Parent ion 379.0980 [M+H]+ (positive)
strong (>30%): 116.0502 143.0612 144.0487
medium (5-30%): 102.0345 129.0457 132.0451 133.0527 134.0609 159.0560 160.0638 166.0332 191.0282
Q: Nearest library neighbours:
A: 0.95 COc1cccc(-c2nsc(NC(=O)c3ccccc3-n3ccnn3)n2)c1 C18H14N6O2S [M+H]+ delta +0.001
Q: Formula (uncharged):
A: C18H14N6O2S
Q: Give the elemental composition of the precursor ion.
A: C18H15N6O2S+
Q: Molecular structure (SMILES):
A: COc1ccc(-c2nsc(NC(=O)c3ccccc3-n3ccnn3)n2)cc1
Q: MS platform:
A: Bruker timsTOF Pro 2
Q: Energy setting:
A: 40 eV
Q: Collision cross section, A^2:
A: 188.0
